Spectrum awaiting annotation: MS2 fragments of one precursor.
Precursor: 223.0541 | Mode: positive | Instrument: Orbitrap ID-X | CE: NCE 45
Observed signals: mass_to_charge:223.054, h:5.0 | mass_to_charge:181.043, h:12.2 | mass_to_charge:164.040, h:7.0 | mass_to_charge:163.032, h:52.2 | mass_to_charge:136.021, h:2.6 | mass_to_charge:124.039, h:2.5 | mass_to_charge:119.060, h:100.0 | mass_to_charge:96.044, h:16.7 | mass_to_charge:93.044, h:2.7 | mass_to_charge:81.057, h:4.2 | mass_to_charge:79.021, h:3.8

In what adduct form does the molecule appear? [M+H]+
Neutral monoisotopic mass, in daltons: 222.0463
Assign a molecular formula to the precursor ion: C10H11N2O2S+
Top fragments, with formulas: 181.043 C8H9N2OS+; 164.040 C8H8N2S+; 163.032 C8H7N2S+
What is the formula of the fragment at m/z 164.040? C8H8N2S+
Fragment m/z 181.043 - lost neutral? C2H2O
Top-ranked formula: C10H10N2O2S
Anyone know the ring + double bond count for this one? 7
Detected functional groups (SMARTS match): carboxylic acid, aniline nitrogen, pyridine, thiophene
Structure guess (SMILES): Cc1cc(C)c2c(N)c(C(=O)O)sc2n1
